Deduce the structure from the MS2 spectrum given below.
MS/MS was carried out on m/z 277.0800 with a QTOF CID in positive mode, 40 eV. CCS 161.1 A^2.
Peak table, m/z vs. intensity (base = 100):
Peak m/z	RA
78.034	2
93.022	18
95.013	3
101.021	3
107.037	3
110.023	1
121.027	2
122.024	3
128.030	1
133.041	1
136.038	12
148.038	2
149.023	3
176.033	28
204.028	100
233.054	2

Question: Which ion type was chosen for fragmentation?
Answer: [M+H]+
Question: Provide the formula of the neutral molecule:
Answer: C11H11F3N2O3
Question: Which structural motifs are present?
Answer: amide; alcohol; pyridine; trifluoromethyl
Question: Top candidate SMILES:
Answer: O=C(c1ccc(OCC(F)(F)F)nc1)N1CC(O)C1
